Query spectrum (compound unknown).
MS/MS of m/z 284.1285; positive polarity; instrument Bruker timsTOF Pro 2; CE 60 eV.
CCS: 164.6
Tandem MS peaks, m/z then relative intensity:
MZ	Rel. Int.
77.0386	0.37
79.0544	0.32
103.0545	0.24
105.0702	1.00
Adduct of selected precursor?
[M+H]+
Formula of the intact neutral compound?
C17H17NO3
Structure, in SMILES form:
Cc1cccc(COC(=O)c2cc3c([nH]c2=O)CCC3)c1
Name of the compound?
(3-methylphenyl)methyl 2-oxo-1H,2H,5H,6H,7H-cyclopenta[b]pyridine-3-carboxylate
